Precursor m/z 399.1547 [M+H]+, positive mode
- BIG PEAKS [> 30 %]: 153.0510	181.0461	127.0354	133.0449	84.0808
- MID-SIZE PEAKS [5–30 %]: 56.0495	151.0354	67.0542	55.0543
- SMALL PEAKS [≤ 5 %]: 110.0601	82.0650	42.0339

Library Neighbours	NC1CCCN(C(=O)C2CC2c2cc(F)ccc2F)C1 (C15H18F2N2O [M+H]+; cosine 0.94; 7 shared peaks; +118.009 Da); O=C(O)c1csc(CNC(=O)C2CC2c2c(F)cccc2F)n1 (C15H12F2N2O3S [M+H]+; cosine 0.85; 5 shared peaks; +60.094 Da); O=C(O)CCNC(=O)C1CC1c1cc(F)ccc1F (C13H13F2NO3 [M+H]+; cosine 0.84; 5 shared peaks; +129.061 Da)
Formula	C19H24F2N2O3S
Precursor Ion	C19H25F2N2O3S+
Groups	amide; sulfone; tertiary amine; benzene ring; piperidine; aryl fluoride
Smiles	O=C(C1CC1c1c(F)cccc1F)N1CCC(N2CCS(=O)(=O)CC2)CC1
Instrument	Orbitrap ID-X
Collision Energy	60% (normalized)
